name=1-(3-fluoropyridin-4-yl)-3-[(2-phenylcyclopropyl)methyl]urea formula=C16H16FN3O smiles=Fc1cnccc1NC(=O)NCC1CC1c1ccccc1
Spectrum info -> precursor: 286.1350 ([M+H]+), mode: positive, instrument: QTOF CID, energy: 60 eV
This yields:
strong (>30%): 113.0512
medium (5-30%): 86.0403 93.0449 96.0245
weak (<5%): 72.0247 91.0543 139.0304
CCS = 174.9
